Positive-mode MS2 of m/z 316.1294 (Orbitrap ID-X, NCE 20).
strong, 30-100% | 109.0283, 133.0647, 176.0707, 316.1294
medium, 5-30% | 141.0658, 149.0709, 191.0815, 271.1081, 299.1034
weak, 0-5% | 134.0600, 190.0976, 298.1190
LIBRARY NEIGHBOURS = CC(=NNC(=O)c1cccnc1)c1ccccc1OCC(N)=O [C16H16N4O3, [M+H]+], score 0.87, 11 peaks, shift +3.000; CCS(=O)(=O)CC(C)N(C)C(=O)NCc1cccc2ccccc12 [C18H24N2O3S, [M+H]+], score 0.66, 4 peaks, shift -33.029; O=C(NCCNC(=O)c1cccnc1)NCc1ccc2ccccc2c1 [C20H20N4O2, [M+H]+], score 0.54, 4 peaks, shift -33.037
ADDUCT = [M+H]+
FORMULA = C16H17N3O4
FRAGMENTS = 299.1034 C16H15N2O4+; 271.1081 C15H15N2O3+; 191.0815 C10H11N2O2+; 190.0976 C10H12N3O+; 176.0707 C10H10NO2+; 149.0709 C8H9N2O+; 133.0647 C9H9O+; 109.0283 C6H5O2+
SMILES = CC(=NNC(=O)c1ccoc1C)c1ccccc1OCC(N)=O
